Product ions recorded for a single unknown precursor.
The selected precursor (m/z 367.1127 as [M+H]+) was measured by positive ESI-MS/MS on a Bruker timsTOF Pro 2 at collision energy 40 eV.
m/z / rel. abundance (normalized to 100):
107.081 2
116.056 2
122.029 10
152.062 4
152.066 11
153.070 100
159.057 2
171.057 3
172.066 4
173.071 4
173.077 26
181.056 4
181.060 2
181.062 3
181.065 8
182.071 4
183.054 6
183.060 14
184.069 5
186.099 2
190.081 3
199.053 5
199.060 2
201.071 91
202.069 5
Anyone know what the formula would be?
C17H19FN2O4S
Propose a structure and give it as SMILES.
CN(CC(=O)NCc1ccc(Oc2ccc(F)cc2)cc1)S(C)(=O)=O
Substance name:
N-{[4-(4-fluorophenoxy)phenyl]methyl}-2-(N-methylmethanesulfonamido)acetamide
